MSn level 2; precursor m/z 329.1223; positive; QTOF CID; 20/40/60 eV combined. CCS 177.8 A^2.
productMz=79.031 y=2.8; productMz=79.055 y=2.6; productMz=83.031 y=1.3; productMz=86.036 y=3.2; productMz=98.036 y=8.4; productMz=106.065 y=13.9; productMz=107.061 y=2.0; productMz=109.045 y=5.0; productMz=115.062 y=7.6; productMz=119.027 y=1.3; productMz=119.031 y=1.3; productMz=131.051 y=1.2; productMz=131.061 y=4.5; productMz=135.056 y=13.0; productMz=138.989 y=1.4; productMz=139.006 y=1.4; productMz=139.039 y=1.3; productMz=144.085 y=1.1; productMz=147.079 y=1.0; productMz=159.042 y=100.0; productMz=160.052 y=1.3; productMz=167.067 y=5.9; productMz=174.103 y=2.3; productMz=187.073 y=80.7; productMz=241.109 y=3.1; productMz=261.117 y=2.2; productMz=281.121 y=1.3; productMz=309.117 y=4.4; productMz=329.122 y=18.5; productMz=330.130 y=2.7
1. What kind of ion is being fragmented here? [M+H]+
2. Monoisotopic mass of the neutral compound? 328.1147
3. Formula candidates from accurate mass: C14H15F3N4O2 (+1.0 ppm), C11H16F4N4O3 (-2.5 ppm), C14H18F2N4OS (-5.8 ppm), C13H17FN4O5 (-10.0 ppm); 62 CHNOPSFCl formulas within 10 ppm
4. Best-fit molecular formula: C14H15F3N4O2
5. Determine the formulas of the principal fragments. 309.117 C14H15F2N4O2+; 187.073 C10H10F3+; 167.067 C10H9F2+; 115.062 C3H7N4O+; 109.045 C7H6F+; 86.036 C2H4N3O+
6. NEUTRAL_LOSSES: FH (hydrogen fluoride) to 309.117
7. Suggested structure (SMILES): CC(C)(C(=O)NCc1n[nH]c(=O)[nH]1)c1cccc(C(F)(F)F)c1
